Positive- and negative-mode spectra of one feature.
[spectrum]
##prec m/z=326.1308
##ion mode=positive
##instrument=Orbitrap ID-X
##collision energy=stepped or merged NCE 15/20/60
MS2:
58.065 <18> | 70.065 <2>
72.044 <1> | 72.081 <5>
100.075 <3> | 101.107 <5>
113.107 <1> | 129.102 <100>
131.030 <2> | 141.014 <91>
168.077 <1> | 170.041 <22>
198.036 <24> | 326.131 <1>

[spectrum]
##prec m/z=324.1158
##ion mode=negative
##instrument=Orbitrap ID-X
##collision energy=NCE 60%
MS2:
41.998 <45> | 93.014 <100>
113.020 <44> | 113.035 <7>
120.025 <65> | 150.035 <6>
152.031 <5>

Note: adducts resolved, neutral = 325.1235 from 326.1308 as [M+H]+; 325.1231 from 324.1158 as [M-H]-.
1. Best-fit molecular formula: C15H17F2N3O3
2. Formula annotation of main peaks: from the [M+H]+ precursor, 198.036 C9H6F2NO2+; 170.041 C8H6F2NO+; 141.014 C7H3F2O+; 129.102 C6H13N2O+; 58.065 C3H8N+
3. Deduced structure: CC1CN(C(=O)CNC(=O)c2ccc(F)cc2F)CC(=O)N1C
